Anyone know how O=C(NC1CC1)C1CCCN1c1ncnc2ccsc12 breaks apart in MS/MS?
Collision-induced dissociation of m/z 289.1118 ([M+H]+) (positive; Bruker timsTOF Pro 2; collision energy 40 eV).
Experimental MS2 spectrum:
Faint (<5%): 152.0283 [C6H6N3S+], 163.0335 [C8H7N2S+], 187.0328 [C10H7N2S+], 222.0702. Moderate (5-30%): 136.0096 [C6H4N2S+], 150.0253, 164.0289 [C7H6N3S+], 175.0331 [C9H7N2S+], 204.0599 [C10H10N3S+], 205.0673, 289.1129 [C14H17N4OS+]. Intense (>30%): 176.0285 [C8H6N3S+], 177.0359.
